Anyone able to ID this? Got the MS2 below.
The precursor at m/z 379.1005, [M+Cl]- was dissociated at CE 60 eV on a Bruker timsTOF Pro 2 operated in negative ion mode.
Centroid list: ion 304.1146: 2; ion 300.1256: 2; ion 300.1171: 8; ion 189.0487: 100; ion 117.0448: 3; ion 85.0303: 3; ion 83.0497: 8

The [M+Cl]- assignment implies a neutral mass of 379.1005 - 34.9694 = 344.1311 Da.
Mass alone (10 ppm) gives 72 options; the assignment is C17H20N4O2S, error +1.2 ppm, RDBE 10.
Product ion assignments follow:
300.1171 C16H18N3OS-, loss of CH2ClNO
189.0487 C10H9N2S-, loss of C7H11ClN2O2
83.0497 C5H7O-, loss of C12H13ClN4OS
Likely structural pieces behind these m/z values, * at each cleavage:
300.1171 *N1CCCC(C(=O)Nc2cccc(-c3nc(C)cs3)c2)C1
189.0487 *Nc1cccc(-c2nc(C)cs2)c1
With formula C17H20N4O2S, the structure that explains the spectrum is Cc1csc(-c2cccc(NC(=O)C3CCCN(C(N)=O)C3)c2)n1.
